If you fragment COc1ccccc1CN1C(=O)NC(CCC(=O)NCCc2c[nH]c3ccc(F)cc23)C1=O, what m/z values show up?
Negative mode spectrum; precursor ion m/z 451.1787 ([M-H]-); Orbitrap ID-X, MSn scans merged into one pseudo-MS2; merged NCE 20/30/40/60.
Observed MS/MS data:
# LARGE (>30%)
41.998 [CNO-], 70.029 [C3H4NO-], 109.040 [C5H5N2O-], 127.051 [C5H7N2O2-], 231.077 [C12H11N2O3-], 231.093, 288.114
# MEDIUM (5-30%)
40.019 [C2H2N-], 67.030 [C3H3N2-], 82.029 [C4H4NO-], 219.076 [C11H11N2O3-], 219.093, 247.108 [C13H15N2O3-], 451.177 [C24H24FN4O4-]
# SMALL (<5%)
58.029 [C2H4NO-], 131.037, 177.082 [C10H10FN2-], 216.053 [C11H8N2O3-], 290.113 [C14H16N3O4-], 345.135
